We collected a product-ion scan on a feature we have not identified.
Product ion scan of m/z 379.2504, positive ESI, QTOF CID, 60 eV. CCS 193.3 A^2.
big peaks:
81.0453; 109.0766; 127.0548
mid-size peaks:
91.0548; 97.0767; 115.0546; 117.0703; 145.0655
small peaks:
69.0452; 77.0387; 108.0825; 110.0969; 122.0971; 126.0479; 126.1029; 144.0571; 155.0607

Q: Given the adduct [M+H]+, what is the neutral mass? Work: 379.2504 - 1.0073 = 378.2431 Da.
There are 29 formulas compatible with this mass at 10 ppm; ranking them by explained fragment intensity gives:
C20H31FN4O2 +0.1 ppm, 99%
C23H30N4O +3.1 ppm, 99%
C21H35N2O2P -1.3 ppm, 98%
Coverage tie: C23H30N4O and C20H31FN4O2. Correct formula C23H30N4O, mass error +3.1 ppm, RDBE 11.
Annotated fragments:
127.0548 C10H7+, loss of C13H24N4O
117.0703 C9H9+, loss of C14H22N4O
115.0546 C9H7+, loss of C14H24N4O
109.0766 C6H9N2+, loss of C17H22N2O
97.0767 C5H9N2+, loss of C18H22N2O
91.0548 C7H7+, loss of C16H24N4O; benzyl/tropylium
81.0453 C4H5N2+, loss of C19H26N2O
So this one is N-{6-azaspiro[2.5]octan-1-yl}-N-[(1-ethyl-1H-imidazol-2-yl)methyl]-2-phenylcyclopropane-1-carboxamide, C23H30N4O, with SMILES CCn1ccnc1CN(C(=O)C1CC1c1ccccc1)C1CC12CCNCC2.
